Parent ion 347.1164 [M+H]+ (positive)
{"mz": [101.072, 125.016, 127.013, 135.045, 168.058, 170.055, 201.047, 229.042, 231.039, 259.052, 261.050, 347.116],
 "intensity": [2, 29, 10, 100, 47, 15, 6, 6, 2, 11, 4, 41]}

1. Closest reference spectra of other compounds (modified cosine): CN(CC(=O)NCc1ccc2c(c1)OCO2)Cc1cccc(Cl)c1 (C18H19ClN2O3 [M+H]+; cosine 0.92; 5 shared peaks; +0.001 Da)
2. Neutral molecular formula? C18H19ClN2O3
3. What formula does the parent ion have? C18H20ClN2O3+
4. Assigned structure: CN(CC(=O)NCc1ccc2c(c1)OCO2)Cc1ccc(Cl)cc1
5. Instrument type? Bruker timsTOF Pro 2
6. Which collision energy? 20 eV
7. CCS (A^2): 184.5
